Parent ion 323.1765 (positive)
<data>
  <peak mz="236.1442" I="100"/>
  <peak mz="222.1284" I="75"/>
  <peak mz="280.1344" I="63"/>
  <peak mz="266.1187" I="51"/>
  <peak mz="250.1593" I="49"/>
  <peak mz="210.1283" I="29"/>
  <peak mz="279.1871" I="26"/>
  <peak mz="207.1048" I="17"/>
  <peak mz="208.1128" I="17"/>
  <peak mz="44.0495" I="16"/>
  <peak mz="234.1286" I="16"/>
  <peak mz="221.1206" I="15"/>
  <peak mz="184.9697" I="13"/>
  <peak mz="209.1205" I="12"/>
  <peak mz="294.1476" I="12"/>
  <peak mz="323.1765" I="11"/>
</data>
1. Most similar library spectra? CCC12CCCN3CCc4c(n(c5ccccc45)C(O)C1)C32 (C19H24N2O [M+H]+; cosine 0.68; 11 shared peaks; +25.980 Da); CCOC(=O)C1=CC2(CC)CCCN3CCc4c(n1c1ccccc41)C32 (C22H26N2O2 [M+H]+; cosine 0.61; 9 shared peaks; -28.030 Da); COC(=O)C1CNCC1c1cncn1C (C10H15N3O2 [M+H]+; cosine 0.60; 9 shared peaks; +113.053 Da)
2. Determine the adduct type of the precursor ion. [M+H]+
3. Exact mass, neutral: 322.1681
4. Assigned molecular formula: C20H22N2O2
5. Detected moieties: carboxylic acid; tertiary amine; benzene ring; indole; piperidine
6. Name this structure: Apovincaminic acid
7. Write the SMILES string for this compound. c12c3c4ccccc4n1C(C(=O)O)=CC1(CC)CCCN(CC3)C21
8. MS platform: Orbitrap ID-X
9. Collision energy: NCE 45%
